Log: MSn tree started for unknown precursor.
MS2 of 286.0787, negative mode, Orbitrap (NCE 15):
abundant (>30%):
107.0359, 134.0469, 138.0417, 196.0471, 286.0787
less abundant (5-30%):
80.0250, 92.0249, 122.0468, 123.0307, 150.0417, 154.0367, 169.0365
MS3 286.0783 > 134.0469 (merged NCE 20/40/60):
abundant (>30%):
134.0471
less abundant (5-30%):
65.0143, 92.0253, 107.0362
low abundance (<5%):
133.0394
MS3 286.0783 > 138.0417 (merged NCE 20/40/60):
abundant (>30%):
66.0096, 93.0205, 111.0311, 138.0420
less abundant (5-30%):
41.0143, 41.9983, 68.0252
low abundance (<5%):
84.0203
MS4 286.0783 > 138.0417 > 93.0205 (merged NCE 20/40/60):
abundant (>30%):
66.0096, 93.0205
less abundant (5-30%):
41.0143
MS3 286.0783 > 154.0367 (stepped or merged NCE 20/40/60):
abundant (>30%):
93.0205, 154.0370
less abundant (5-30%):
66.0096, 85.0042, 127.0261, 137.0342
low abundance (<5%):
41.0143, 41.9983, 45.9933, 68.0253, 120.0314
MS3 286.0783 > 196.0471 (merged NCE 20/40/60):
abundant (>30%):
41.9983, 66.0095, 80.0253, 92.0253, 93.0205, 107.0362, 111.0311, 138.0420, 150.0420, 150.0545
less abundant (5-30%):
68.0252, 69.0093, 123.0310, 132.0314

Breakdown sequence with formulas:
C9H12N5O6- -(C4H8O6)-> C5H4N5-
C9H12N5O6- -(C5H8O5)-> C4H4N5O- -(CH3NO)-> C3HN4-
C9H12N5O6- -(C5H8O4)-> C4H4N5O2-
C9H12N5O6- -(C3H6O3)-> C6H6N5O3-
{"adduct": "[M-H]-", "formula": "C9H13N5O6", "smiles": "Nc1ncnc(NC2OC(CO)C(O)C2O)c1[N+](=O)[O-]", "name": "Clitocine"}
